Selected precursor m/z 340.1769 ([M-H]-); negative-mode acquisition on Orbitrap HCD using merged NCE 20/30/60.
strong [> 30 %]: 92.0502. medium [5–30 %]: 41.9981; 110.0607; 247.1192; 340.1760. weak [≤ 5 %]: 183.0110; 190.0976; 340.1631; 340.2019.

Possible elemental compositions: C13H24ClN9 (-0.4 ppm), C18H23N5O2 (-2.9 ppm), C12H28ClN5O4 (+3.5 ppm); 17 CHNOPSFCl formulas within 5 ppm
Provide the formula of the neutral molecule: C18H23N5O2
What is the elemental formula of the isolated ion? C18H22N5O2-
Structural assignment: C1(C(=O)N(C)c2cnn(C)c2)CCCN(C(=O)Nc2ccccc2)C1
